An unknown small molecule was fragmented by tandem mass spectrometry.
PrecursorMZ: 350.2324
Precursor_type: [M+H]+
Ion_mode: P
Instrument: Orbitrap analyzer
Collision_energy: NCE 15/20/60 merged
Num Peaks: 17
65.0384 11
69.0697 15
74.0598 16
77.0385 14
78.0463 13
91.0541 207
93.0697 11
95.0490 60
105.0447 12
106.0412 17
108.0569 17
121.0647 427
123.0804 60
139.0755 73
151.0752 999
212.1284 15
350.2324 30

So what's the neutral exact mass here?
349.2253
What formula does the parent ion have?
C20H32NO4+
Product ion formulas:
151.0752 C9H11O2+; 139.0755 C8H11O2+; 123.0804 C8H11O+; 121.0647 C8H9O+; 95.0490 C6H7O+; 91.0541 C7H7+
Note: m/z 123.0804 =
C8H11O+
Single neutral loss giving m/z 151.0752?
C11H21NO2
Is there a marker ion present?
91.0541 = benzyl/tropylium
Molecular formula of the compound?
C20H31NO4
What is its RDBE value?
6
Predicted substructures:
amide; alcohol; methoxy; benzene ring
Structural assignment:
COc1ccc(OC)c(CN(CCO)C(=O)CC2CCCCCC2)c1
